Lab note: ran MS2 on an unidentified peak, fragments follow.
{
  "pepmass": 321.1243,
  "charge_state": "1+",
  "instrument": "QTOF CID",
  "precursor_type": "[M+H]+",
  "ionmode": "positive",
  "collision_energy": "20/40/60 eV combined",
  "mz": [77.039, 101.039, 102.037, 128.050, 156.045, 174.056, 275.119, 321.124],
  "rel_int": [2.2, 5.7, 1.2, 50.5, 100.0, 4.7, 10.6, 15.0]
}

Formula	C19H16N2O3
Smiles	C(=O)(O)C(Cc1ccccc1)NC(=O)c1cccc2cccnc12
